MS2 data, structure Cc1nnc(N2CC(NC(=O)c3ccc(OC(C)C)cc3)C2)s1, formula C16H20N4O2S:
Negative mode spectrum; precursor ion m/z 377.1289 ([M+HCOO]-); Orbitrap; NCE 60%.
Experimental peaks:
# large, >30%
44.998, 57.975, 106.042
# medium, 5-30%
41.998 [CNO-], 67.029 [C3H3N2-], 99.002, 114.012, 140.028, 160.040, 161.047, 204.102
# small, <5%
72.986, 108.021, 127.020, 168.047, 228.113
